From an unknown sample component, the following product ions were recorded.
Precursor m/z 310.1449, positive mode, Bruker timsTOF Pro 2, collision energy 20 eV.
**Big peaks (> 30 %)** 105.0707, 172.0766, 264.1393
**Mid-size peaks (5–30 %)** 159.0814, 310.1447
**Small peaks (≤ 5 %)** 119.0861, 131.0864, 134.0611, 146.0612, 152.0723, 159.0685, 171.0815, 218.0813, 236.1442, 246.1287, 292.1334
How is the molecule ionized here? [M+H]+. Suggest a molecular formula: C19H19NO3. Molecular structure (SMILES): Cc1ccccc1C1CC1C(=O)Nc1cccc(CC(=O)O)c1. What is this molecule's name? rac-2-{3-[(1R,2R)-2-(2-methylphenyl)cyclopropaneamido]phenyl}acetic acid.
